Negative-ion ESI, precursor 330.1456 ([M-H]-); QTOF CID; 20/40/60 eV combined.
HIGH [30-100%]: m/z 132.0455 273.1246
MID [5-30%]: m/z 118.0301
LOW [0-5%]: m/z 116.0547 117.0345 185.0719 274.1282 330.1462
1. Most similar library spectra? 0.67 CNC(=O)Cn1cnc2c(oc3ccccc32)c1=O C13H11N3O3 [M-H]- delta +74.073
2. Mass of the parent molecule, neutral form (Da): 331.1532
3. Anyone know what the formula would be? C17H21N3O4
4. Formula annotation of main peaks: 273.1246 C15H17N2O3-, 185.0719 C11H9N2O-, 132.0455 C8H6NO-, 118.0301 C7H4NO-
5. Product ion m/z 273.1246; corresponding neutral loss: C2H3NO
6. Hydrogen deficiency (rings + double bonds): 9
7. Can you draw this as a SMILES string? CNC(=O)C1(COC)CCCN1C(=O)COc1ccccc1C#N
